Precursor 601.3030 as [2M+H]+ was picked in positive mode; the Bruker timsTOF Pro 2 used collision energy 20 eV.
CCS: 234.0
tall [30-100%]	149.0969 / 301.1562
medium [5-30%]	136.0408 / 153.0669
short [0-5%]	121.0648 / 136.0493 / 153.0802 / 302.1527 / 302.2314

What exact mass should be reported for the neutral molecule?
300.1474
Formula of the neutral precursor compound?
C17H20N2O3
What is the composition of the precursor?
C34H41N4O6+
Equivalents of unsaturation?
9
Annotation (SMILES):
CCC(NC(=O)Cn1ccccc1=O)c1ccc(OC)cc1
